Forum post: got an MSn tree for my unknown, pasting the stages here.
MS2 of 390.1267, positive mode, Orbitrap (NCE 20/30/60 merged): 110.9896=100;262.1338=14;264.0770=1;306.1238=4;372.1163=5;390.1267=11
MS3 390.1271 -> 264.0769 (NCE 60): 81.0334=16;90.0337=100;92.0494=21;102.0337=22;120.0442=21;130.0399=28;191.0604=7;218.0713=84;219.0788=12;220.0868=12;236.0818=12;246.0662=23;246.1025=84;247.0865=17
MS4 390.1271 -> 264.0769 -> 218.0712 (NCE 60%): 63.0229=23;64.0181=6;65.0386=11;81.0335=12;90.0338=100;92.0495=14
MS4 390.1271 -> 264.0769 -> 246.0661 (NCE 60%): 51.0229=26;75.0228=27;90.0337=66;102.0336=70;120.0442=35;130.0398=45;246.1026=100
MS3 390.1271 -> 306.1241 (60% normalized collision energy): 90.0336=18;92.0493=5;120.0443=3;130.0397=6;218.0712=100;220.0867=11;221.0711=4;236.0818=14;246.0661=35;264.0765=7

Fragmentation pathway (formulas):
C22H20N3O2S+ -(C7H10S)-> C15H10N3O2+ -(CH2O2)-> C14H8N3+
C22H20N3O2S+ -(C7H10S)-> C15H10N3O2+ -(H2O)-> C15H8N3O+
C22H20N3O2S+ -(C4H4S)-> C18H16N3O2+
ADDUCT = [M+H]+
FORMULA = C22H19N3O2S
CLASS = Anilides
SMILES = c1cccc2nc(-c3cc(C(C)C)ccc3NC(=O)c3cccs3)c(=O)[nH]c12
